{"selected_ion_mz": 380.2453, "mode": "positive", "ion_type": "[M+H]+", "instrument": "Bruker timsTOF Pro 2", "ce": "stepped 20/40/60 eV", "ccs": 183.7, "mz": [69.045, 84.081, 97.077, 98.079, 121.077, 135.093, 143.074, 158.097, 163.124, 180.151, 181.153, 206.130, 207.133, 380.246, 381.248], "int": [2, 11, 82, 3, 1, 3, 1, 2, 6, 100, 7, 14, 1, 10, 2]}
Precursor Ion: C22H30N5O+
Formula: C22H29N5O
Rdbe: 11
Groups: urea; benzene ring; indole; piperidine; imidazole
Smiles: C1(c2nccn2CC)CCCCN1C(=O)NCCc1c[nH]c2cccc(C)c12
